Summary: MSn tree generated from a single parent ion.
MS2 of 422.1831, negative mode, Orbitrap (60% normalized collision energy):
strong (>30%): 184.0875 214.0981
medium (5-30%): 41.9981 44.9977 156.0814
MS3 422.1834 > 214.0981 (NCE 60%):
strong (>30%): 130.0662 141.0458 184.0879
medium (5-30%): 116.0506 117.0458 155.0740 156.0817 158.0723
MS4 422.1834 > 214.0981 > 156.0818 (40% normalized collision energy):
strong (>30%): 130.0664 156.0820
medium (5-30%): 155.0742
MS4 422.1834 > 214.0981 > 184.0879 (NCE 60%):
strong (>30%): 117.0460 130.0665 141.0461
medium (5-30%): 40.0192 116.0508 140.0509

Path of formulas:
C22H24N5O4- -(C10H12N2O3)-> C12H12N3O- -(CH2N2O)-> C11H10N-
C22H24N5O4- -(C10H12N2O3)-> C12H12N3O- -(CH2O)-> C11H10N3-
Question: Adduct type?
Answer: [M+HCOO]-
Question: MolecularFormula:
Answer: C21H23N5O2
Question: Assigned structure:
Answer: N(CCc1ccncc1C)C(=O)Nc1cccc(-c2n[nH]c3c2COCC3)c1
